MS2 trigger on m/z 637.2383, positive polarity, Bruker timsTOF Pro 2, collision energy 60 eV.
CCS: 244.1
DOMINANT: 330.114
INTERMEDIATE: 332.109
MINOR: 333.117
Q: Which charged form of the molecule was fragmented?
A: [2M+Na]+
Q: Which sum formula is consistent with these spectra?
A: C16H21NO3S
Q: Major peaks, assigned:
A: 330.114 C16H21NNaO3S+
